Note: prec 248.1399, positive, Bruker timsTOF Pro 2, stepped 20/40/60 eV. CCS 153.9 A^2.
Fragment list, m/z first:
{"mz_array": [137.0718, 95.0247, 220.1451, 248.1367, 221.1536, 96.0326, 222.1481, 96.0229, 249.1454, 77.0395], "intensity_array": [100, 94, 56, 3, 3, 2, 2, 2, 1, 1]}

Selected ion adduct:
[M+H-CH3OH]+
Neutral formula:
C14H21N3O3
Output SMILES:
COC(=O)C1CCCCN1C(=O)c1ccn(C(C)C)n1
What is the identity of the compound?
methyl 1-[1-(propan-2-yl)-1H-pyrazole-3-carbonyl]piperidine-2-carboxylate
